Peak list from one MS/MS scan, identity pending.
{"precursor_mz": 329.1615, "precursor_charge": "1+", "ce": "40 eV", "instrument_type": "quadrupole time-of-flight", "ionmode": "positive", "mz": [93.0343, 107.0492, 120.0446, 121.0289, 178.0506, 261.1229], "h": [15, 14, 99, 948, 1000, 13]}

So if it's [M+H]+, the molecule itself is 329.1615 - 1.0073 = 328.1542 Da.
My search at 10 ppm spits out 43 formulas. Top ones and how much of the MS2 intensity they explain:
C10H20N10OS 0.0 ppm, 100%
C17H20N4O3 +2.1 ppm, 100%
C12H21ClN8O +4.7 ppm, 100%
Result: C17H20N4O3 (+2.1 ppm, RDBE 10). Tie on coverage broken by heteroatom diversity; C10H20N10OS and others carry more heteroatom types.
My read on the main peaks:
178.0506 C9H8NO3+, loss of C8H13N3
121.0289 C7H5O2+, loss of C10H16N4O
120.0446 C7H6NO+, loss of C10H15N3O2
Cleavage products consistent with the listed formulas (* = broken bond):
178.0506 *C(=O)c1ccc(OCC(N)=O)cc1
121.0289 *Oc1ccc(C(*)=O)cc1
Conclusion: 2-{4-[3-(1H-imidazol-1-yl)piperidine-1-carbonyl]phenoxy}acetamide, C17H20N4O3, NC(=O)COc1ccc(C(=O)N2CCCC(n3ccnc3)C2)cc1.
